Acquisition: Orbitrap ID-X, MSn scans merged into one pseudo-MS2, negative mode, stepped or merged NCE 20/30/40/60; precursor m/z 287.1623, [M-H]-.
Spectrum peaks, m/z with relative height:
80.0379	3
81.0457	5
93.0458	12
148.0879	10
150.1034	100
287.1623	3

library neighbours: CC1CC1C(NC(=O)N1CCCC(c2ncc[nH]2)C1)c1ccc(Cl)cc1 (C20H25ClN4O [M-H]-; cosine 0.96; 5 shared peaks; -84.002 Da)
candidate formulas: C14H20N6O (-1.0 ppm), C9H20F4N6 (+3.5 ppm), C13H24N2O5 (+3.7 ppm); 7 CHNOPSFCl formulas within 5 ppm
formula: C14H20N6O
smiles: CCn1cc(CC(=O)N2CCCC(c3ncc[nH]3)C2)nn1
